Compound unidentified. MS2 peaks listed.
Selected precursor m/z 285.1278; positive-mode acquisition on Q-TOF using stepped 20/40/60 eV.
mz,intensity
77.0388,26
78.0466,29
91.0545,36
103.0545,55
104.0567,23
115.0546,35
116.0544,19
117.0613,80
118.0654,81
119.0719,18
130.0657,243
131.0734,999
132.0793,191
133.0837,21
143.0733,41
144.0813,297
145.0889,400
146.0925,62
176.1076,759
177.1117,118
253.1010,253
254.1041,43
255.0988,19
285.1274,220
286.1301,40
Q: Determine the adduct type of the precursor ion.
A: [M+H]+
Q: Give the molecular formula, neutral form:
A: C13H20N2O3S
Q: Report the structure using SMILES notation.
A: COCCN1CCc2ccc(S(=O)(=O)N(C)C)cc21
